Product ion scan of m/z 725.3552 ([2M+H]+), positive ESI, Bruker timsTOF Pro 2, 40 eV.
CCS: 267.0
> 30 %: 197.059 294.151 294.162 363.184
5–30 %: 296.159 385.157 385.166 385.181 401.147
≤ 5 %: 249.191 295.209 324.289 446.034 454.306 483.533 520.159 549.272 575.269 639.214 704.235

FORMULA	C21H22N4O2
FRAGMENTS	294.151 C19H20NO2+; 197.059 C13H9O2+
SMILES	O=C(c1ccc(Oc2ccccc2)cc1)N1CCCC(Cn2ccnn2)C1
